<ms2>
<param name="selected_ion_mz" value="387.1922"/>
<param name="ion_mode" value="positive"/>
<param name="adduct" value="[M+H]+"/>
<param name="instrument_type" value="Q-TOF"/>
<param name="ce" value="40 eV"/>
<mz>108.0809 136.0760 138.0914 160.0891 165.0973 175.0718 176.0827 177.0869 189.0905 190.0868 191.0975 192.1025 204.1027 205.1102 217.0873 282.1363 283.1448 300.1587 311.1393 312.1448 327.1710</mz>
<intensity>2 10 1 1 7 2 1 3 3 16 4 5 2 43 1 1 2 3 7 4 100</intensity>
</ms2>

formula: C21H26N2O5
fragments: 327.1710 C19H23N2O3+, 312.1448 C18H20N2O3+, 311.1393 C18H19N2O3+, 205.1102 C12H15NO2+, 192.1025 C11H14NO2+, 190.0868 C11H12NO2+, 136.0760 C8H10NO+
neutral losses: C2H4O2 (acetic acid) to 327.1710
smiles: COc1cc2c(cc1OC)C(CC(=O)O)N(Cc1noc3c1CCCC3)CC2
